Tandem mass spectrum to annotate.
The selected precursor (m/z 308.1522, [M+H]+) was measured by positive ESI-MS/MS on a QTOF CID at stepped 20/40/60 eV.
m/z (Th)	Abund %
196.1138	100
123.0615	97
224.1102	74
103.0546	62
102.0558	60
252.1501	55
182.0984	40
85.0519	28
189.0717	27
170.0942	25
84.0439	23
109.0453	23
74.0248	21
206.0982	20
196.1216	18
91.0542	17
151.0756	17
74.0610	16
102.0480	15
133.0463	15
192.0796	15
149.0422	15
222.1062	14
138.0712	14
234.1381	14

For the [M+H]+ case the neutral comes to 308.1522 - 1.0073 = 307.1449 Da.
Within 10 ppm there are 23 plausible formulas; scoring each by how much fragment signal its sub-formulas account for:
C14H18FN5O2 +1.5 ppm, 100%
C11H19F2N5O3 -2.2 ppm, 85%
C17H17N5O +5.3 ppm, 73%
C9H21N7O3S +7.4 ppm, 75%
C11H22FN5O2S -9.4 ppm, 85%
Of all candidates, C14H18FN5O2 explains the product ions best (+1.5 ppm, RDBE 8).
Interpretation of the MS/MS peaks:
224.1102 C12H15FNO2+, loss of C2H4N4
196.1138 C11H15FNO+, loss of C3H4N4O
189.0717 C12H10FO+, loss of C2H9N5O
182.0984 C10H13FNO+, loss of C4H6N4O
123.0615 C8H8F+, loss of C6H11N5O2
103.0546 C8H7+, loss of C6H12FN5O2
102.0558 C4H8NO2+, loss of C10H11FN4
85.0519 C2H5N4+, loss of C12H14FNO2
84.0439 C4H6NO+, loss of C10H13FN4O
Candidate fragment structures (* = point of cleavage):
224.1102 *C(Cc1ccc(F)cc1)C(=O)NCCCO
196.1138 *CCNC(=O)C(*)Cc1ccc(F)cc1
182.0984 *CNC(=O)C(*)Cc1ccc(F)cc1
123.0615 *C(*)Cc1ccc(F)cc1
It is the C14H18FN5O2 compound drawn as c1(C)nnnn1C(Cc1ccc(F)cc1)C(=O)NCCCO.
